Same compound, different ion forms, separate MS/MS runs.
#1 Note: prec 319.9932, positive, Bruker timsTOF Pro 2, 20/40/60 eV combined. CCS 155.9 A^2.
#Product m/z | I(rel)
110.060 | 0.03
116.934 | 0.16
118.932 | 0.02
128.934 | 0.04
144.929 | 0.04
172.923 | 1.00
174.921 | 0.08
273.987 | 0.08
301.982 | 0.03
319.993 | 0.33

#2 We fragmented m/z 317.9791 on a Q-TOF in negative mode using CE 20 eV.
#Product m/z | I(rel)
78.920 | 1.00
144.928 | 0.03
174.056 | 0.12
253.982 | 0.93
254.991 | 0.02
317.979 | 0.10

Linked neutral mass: 318.9859 from 319.9932 as [M+H]+, 318.9864 from 317.9791 as [M-H]-
Q: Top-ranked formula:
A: C11H11BrFNO4
Q: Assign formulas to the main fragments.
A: from the [M-H]- precursor, 253.982 C10H9BrNO2-, 174.056 C10H8NO2-, 144.928 C4H2BrO-, 78.920 Br-
Q: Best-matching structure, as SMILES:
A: O=C(c1occc1Br)N1CCC(CF)(C(=O)O)C1
Q: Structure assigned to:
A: 1-(3-bromofuran-2-carbonyl)-3-(fluoromethyl)pyrrolidine-3-carboxylic acid
